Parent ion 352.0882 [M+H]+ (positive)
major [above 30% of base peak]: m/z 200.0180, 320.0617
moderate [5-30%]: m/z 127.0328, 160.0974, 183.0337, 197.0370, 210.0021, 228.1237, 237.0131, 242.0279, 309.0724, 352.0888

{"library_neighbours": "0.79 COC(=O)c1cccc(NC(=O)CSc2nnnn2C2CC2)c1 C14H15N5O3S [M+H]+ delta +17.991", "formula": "C14H14FN5O3S", "fragments": "320.0617 C13H11FN5O2S+, 242.0279 C10H9FNO3S+, 210.0021 C9H5FNO2S+, 200.0180 C8H7FNO2S+, 183.0337 C6H7N4OS+", "smiles": "COC(=O)c1cc(NC(=O)CSc2nnnn2C2CC2)ccc1F", "instrument": "Bruker timsTOF Pro 2", "collision_energy": "20 eV", "ccs": "181.2"}
